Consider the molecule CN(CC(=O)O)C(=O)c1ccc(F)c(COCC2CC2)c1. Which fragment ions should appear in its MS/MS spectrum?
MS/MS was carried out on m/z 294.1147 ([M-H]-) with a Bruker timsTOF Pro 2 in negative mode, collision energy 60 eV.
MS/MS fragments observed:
strong (>30%): 69.035 87.025 101.040 107.031 121.045
medium (5-30%): 109.045 114.037 121.050 124.032 134.042 142.029 158.060 160.039 163.043
weak (<5%): 71.051 95.030 114.035 130.042 131.054 134.045
CCS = 166.4
